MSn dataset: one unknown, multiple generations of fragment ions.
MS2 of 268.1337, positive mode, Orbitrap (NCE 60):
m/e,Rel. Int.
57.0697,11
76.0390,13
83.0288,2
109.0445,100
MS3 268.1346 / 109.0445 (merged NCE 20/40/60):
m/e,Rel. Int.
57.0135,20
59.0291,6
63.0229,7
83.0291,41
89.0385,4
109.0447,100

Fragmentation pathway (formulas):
C14H19FNO3+, minus C7H13NO3 gives C7H6F+
1. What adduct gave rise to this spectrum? [M+H]+
2. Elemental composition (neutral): C14H18FNO3
3. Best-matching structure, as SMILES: CCC(C)N(CC(=O)O)C(=O)Cc1ccccc1F
